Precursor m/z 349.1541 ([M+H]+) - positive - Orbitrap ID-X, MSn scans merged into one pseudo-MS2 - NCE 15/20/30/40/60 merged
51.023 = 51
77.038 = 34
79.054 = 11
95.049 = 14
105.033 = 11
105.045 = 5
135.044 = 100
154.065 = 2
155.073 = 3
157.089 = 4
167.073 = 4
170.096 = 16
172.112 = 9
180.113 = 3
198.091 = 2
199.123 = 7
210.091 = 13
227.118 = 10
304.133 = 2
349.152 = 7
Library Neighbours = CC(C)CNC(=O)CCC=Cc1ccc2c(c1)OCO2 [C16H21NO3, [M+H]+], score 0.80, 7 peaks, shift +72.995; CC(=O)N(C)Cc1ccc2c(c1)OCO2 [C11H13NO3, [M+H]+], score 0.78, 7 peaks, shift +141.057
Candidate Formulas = C16H21ClN6O (+0.8 ppm), C11H26F2N4O2S2 (+0.9 ppm), C21H20N2O3 (-1.6 ppm), C13H22ClFN6O2 (-2.5 ppm); 32 CHNOPSFCl formulas within 5 ppm
Formula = C21H20N2O3
Fragments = 170.096 C12H12N+; 135.044 C8H7O2+; 95.049 C6H7O+; 77.038 C6H5+; 51.023 C4H3+
Smiles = Cc1ccc(-n2cccc2CC(=O)NCc2ccc3c(c2)OCO3)cc1
Name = N-[(2H-1,3-BENZODIOXOL-5-YL)METHYL]-2-[1-(4-METHYLPHENYL)-1H-PYRROL-2-YL]ACETAMIDE
